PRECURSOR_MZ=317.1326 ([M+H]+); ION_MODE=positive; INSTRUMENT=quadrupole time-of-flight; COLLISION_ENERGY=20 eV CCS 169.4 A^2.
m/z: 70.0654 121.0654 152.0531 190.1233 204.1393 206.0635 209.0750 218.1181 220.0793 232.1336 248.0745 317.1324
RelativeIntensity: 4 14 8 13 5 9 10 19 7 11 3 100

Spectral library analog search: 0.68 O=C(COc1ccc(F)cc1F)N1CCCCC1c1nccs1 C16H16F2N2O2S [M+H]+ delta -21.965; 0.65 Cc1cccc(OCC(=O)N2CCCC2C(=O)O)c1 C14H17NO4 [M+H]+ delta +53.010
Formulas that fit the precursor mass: C17H20N2O2S (+2.5 ppm), C9H25ClN6S2 (-5.5 ppm), C11H23Cl2FN4O (+6.4 ppm), C19H18F2O2 (-6.8 ppm); 53 CHNOPSFCl formulas within 10 ppm
Give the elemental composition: C17H20N2O2S
What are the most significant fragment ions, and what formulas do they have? 232.1336 C14H18NO2+; 218.1181 C13H16NO2+; 209.0750 C10H13N2OS+; 204.1393 C13H18NO+; 190.1233 C12H16NO+; 152.0531 C8H10NS+; 121.0654 C8H9O+; 70.0654 C4H8N+
Moieties: amide, benzene ring, piperidine, thiazole
Proposed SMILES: Cc1ccc(OCC(=O)N2CCCCC2c2nccs2)cc1
